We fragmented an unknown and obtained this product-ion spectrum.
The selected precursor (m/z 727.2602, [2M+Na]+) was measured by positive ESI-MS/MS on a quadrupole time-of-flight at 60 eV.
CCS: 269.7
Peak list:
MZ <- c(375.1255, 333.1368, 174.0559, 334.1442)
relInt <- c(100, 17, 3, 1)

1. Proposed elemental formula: C16H18F2N4O3
2. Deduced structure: COc1cccc(-n2cc(C(=O)N3CCOCC3CC(F)F)nn2)c1
